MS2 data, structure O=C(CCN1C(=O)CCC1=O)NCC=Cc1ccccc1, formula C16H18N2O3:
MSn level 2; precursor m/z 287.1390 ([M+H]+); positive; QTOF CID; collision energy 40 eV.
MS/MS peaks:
{(91.0544, 151) (112.0389, 26) (115.0546, 411) (117.0702, 999) (126.0544, 49) (154.0501, 156)}
Collision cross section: 167.8
